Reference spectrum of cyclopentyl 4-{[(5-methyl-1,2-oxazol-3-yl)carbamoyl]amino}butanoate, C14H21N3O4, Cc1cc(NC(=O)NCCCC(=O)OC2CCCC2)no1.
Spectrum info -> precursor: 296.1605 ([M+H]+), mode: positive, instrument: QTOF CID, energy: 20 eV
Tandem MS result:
strong (>30%): 228.098 210.088 125.035 99.056 86.060
medium (5-30%): 172.134 104.071
weak (<5%): 296.161 112.040
